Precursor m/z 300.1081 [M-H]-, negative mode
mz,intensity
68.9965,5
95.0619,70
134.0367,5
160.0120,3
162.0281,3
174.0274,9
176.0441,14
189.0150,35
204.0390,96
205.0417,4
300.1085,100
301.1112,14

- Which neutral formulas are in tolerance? C12H14F3N5O (+1.1 ppm), C12H22F3NS2 (+2.7 ppm), C10H20FNO8 (-6.4 ppm); 33 CHNOPSFCl formulas within 10 ppm
- Composition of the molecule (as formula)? C12H14F3N5O
- Assign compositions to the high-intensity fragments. 204.0390 C7H5F3N3O-; 176.0441 C6H5F3N3-; 95.0619 C5H7N2-
- functional_groups: amide, pyrazole, trifluoromethyl
- Best-matching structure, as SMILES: Cc1cc(C(=O)Nc2c(C)c(C(F)(F)F)nn2C)n(C)n1
- Compound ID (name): N-[1,4-dimethyl-3-(trifluoromethyl)-1H-pyrazol-5-yl]-1,3-dimethyl-1H-pyrazole-5-carboxamide
- MS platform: Bruker timsTOF Pro 2
- Collision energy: 40 eV
- Collision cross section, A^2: 167.6
